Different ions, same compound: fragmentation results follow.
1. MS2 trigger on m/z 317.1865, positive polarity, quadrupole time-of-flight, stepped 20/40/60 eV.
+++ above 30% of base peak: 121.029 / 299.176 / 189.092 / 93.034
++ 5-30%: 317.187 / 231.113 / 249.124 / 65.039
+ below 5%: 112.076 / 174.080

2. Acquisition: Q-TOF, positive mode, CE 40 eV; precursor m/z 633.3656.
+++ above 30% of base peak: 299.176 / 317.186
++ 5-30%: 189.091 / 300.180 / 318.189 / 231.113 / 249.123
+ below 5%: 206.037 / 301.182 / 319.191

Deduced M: 316.1792 from 317.1865 as [M+H]+; 316.1792 from 633.3656 as [2M+H]+.
- Empirical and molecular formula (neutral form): C18H24N2O3
- Assign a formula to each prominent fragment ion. from the [2M+H]+ precursor, 317.186 C18H25N2O3+, 299.176 C18H23N2O2+, 249.123 C13H17N2O3+, 231.113 C13H15N2O2+, 189.091 C12H13O2+
- Candidate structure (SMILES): O=C1CCCC(CNC(=O)c2cccc(OC3CCCC3)c2)N1
